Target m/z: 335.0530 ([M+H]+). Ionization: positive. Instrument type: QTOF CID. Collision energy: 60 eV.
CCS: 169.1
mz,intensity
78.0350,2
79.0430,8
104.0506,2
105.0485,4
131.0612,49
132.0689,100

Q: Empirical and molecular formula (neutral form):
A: C15H14N2O3S2
Q: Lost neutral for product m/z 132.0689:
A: C7H7O3S2
Q: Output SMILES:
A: CS(=O)(=O)c1ccc(S(=O)Cc2cn3ccccc3n2)cc1
